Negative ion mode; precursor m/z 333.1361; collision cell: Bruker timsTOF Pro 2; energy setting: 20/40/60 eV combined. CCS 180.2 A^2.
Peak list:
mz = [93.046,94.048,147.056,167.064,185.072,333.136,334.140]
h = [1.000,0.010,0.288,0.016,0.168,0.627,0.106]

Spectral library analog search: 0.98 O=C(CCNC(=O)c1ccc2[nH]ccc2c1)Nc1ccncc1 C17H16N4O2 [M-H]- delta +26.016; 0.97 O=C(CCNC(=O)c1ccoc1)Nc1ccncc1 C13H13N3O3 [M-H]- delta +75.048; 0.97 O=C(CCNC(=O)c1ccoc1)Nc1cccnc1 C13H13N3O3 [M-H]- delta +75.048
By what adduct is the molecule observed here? [M-H]-
Q: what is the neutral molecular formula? C19H18N4O2
Identify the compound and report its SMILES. Cc1ccc2cccc(C(=O)NCCC(=O)Nc3ccncc3)c2n1
